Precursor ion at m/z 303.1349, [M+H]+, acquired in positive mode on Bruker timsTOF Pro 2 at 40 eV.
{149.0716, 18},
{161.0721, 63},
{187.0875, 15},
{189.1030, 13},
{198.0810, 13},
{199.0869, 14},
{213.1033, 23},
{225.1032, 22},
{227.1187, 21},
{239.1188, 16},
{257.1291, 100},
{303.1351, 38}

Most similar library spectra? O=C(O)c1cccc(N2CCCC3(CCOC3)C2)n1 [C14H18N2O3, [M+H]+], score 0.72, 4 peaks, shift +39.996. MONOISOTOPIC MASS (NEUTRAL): 302.1267. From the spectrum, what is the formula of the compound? C16H18N2O4. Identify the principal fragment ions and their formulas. 257.1291 C15H17N2O2+, 227.1187 C14H15N2O+, 225.1032 C14H13N2O+, 213.1033 C13H13N2O+, 161.0721 C9H9N2O+. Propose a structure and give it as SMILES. Cc1ccc2oc(N3CC4COCCC4(C(=O)O)C3)nc2c1.
